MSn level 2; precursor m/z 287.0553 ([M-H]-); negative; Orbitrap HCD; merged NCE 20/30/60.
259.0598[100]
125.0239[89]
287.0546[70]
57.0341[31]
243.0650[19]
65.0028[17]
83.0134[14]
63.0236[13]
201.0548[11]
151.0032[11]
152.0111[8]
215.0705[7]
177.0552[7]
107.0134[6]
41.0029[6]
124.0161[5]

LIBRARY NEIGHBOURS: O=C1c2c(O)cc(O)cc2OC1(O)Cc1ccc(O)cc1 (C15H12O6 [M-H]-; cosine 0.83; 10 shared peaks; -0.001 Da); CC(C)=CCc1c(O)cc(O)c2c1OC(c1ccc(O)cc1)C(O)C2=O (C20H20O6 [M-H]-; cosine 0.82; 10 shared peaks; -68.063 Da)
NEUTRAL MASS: 288.0634
FORMULA: C15H12O6
PRECURSOR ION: C15H11O6-
CLASS: Flavans
NP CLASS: Shikimates and Phenylpropanoids > Flavonoids
SMILES: O=C1c2c(O)cc(O)cc2OC(c2ccc(O)cc2)C1O
NAME: aromadendrin
